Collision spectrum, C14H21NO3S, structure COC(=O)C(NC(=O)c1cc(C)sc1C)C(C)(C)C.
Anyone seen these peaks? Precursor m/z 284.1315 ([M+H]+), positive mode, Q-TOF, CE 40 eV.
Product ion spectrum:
large, 30-100%:
139.022
medium, 5-30%:
111.026 / 141.018
small, 0-5%:
67.054 / 77.039 / 78.046
CCS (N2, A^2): 164.9
